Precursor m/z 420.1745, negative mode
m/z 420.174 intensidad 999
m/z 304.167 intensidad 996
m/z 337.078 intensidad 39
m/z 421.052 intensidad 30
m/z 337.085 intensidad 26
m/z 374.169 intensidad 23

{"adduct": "[M+HCOO]-", "candidate_formulas": "C15H29N5O2S2 (+0.1 ppm), C17H24F3N3O3 (-1.8 ppm), C16H29ClF3NO3 (-6.7 ppm); 69 CHNOPSFCl formulas within 10 ppm", "formula": "C17H24F3N3O3", "fragments": "304.167 C16H22N3O3-", "smiles": "O=C(CCc1nc(C2CCCC2)no1)N1CCC(C(O)C(F)(F)F)CC1", "name": "3-(3-cyclopentyl-1,2,4-oxadiazol-5-yl)-1-[4-(2,2,2-trifluoro-1-hydroxyethyl)piperidin-1-yl]propan-1-one", "instrument": "Bruker timsTOF Pro 2", "collision_energy": "20 eV", "ccs": "198.1"}
